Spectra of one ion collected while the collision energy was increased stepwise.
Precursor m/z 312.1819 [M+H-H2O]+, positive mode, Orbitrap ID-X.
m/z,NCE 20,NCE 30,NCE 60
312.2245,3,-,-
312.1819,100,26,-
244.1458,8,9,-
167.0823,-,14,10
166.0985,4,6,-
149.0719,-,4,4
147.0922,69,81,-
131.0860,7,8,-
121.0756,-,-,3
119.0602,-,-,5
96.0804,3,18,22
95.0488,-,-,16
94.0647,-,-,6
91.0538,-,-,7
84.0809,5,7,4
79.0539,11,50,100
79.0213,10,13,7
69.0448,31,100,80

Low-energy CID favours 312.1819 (C17H22N5O+), whereas high-energy CID favours 79.0539 (C6H7+).
{"fragments": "147.0922 C9H11N2+, 96.0804 C6H10N+, 95.0488 C6H7O+, 79.0539 C6H7+, 69.0448 C3H5N2+", "formula": "C17H23N5O2", "smiles": "O=C(NC1CC(Cn2cccn2)CC1O)c1[nH]ncc1C1CCC1"}
